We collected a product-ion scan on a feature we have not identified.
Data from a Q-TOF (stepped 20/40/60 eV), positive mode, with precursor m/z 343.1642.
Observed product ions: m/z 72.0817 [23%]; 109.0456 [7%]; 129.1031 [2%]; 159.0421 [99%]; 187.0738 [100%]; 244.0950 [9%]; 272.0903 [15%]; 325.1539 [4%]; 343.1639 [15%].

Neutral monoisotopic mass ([M+H]+): 343.1642 - 1.0073 = 342.1569 Da
55 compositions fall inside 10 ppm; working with C17H21F3N2O2 (+4.1 ppm; RDBE 7).
Top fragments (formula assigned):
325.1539 C17H20F3N2O+, loss of water (H2O)
272.0903 C13H13F3NO2+, loss of pyrrolidine (C4H9N)
244.0950 C12H13F3NO+, loss of C5H9NO
187.0738 C10H10F3+, loss of C7H12N2O2
72.0817 C4H10N+, loss of C13H12F3NO2
Bond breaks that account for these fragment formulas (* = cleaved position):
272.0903 *C(=O)CNC(=O)C(C)(C)c1cccc(C(F)(F)F)c1
244.0950 *CNC(=O)C(C)(C)c1cccc(C(F)(F)F)c1
187.0738 *C(C)(C)c1cccc(C(F)(F)F)c1
72.0817 *N1CCCC1
The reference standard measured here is 2-methyl-N-[2-oxo-2-(pyrrolidin-1-yl)ethyl]-2-[3-(trifluoromethyl)phenyl]propanamide, C17H21F3N2O2, c1(C(C)(C)C(=O)NCC(=O)N2CCCC2)cccc(C(F)(F)F)c1.
Similar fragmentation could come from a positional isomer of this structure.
